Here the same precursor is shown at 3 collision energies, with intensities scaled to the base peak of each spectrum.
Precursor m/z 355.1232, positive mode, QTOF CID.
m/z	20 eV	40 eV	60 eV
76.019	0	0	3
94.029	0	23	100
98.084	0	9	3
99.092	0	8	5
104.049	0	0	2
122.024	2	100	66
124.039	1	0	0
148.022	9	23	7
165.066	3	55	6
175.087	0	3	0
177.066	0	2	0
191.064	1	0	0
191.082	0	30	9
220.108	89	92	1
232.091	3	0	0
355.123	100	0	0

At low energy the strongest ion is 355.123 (C18H19N4O2S+), but at high energy 94.029 (C5H4NO+) outgrows it.
- Ion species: [M+H]+
- What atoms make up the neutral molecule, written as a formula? C18H18N4O2S
- Translate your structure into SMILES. O=C(c1cncc(O)c1)N1CCN(Cc2nc3ccccc3s2)CC1
